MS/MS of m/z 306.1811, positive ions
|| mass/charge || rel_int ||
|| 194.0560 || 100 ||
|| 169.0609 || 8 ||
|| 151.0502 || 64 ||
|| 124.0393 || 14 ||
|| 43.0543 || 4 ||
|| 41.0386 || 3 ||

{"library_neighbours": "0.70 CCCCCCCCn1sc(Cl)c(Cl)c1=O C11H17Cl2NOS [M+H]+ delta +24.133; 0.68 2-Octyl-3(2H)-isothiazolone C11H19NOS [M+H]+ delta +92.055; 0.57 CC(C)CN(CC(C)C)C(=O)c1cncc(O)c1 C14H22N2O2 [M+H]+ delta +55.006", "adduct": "[M+H]+", "formula": "C16H23N3O3", "smiles": "CCCOc1ccnc2c1c(=O)n(CCC(C)C)c(=O)n2C", "instrument": "Orbitrap ID-X", "collision_energy": "NCE 60%"}
